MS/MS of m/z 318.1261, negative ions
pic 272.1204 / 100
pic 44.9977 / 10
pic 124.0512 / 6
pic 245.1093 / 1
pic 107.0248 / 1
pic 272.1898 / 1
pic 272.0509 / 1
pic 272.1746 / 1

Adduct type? [M+HCOO]-. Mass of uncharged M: 273.1277. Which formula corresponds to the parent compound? C15H16FN3O. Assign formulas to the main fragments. 272.1204 C15H15FN3O-; 124.0512 C5H6N3O-. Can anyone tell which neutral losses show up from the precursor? CH2O2 (formic acid from the adduct) to 272.1204. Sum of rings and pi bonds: 9. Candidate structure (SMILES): CC1(c2ccc(F)cc2)CC1NC(=O)Cc1ccn[nH]1. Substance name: N-[2-(4-fluorophenyl)-2-methylcyclopropyl]-2-(1H-pyrazol-5-yl)acetamide. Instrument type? Orbitrap ID-X. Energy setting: NCE 15.
